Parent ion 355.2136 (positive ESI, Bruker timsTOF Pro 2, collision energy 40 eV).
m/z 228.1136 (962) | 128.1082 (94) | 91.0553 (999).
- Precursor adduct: [M+K]+
- Molecular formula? C20H32N2O
- Assign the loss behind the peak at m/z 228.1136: C7H13NO
- What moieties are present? alcohol, secondary amine, tertiary amine, benzene ring, piperidine
- Proposed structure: CC1(c2ccccc2)CCC(NCC2CCN(CCO)CC2)C1
